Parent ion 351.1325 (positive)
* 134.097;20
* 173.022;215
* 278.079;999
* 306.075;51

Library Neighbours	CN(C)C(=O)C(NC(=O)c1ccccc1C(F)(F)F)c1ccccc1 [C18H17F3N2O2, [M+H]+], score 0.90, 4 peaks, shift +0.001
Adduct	[M+H]+
Neutral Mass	350.1242
Candidate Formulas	C18H17F3N2O2 (+2.9 ppm), C11H20FN6O4P (-4.4 ppm), C14H26Cl2F2O3 (+7.2 ppm); 89 CHNOPSFCl formulas within 10 ppm
Formula	C18H17F3N2O2
Smiles	CN(C)C(=O)C(NC(=O)c1ccc(C(F)(F)F)cc1)c1ccccc1
Instrument	Bruker timsTOF Pro 2
Collision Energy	20 eV
Ccs	179.1
